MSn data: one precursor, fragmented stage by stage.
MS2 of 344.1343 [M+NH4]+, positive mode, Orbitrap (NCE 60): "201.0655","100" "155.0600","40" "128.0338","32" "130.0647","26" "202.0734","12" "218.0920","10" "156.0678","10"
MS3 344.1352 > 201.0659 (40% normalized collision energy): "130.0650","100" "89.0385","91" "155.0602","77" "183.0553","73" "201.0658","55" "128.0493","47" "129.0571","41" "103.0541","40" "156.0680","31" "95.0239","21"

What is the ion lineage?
C16H18N5O4+ -(C5H9N3O2)-> C11H9N2O2+
1. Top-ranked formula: C16H14N4O4
2. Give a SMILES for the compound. Cc1ocnc1C(=O)NCc1cccc(-n2ccc(C(=O)O)n2)c1
